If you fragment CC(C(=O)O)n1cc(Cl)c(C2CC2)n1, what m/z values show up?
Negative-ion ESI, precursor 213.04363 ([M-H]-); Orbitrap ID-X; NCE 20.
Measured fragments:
mass = np.array([102.01109,141.02190,169.05292,213.04272])
ab = np.array([0.08,0.17,0.35,1.00])
